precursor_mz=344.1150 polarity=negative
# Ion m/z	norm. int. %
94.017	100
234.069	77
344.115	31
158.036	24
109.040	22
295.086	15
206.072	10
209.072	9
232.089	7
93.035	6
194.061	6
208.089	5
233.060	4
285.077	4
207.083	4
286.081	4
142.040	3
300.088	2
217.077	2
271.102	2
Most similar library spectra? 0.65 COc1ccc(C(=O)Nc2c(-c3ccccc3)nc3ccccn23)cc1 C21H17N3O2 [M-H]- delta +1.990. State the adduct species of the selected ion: [M-H]-. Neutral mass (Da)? 345.1226. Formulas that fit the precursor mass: C19H15N5O2 (-0.9 ppm), C18H19NO6 (+3.0 ppm), C13H21Cl2N7 (-3.7 ppm); 62 CHNOPSFCl formulas within 10 ppm. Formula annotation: C19H15N5O2. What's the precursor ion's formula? C19H14N5O2-. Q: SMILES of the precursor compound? COc1cc(C(=O)Nc2nc3ccccc3n2-c2ccccc2)ncn1. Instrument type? Bruker timsTOF Pro 2. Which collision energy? 40 eV. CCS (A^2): 185.6.
